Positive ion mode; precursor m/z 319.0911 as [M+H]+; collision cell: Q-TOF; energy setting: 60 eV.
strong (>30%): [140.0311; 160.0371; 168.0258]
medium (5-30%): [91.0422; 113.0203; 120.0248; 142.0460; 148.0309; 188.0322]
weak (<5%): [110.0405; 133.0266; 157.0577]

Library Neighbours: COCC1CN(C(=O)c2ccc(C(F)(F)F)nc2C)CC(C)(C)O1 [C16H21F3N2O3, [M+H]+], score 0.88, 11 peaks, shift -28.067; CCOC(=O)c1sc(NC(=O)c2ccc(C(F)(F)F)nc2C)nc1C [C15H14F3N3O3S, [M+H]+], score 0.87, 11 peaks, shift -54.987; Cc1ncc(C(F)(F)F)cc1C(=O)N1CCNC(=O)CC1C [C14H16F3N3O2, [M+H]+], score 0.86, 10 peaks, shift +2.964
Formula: C13H13F3N2O4
Precursor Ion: C13H14F3N2O4+
Fragments: 188.0322 C8H5F3NO+; 168.0258 C8H4F2NO+; 160.0371 C7H5F3N+; 140.0311 C7H4F2N+; 91.0422 C6H5N+
Smiles: c1cc(C(=O)NC2CCOC2C(=O)O)c(C)nc1C(F)(F)F
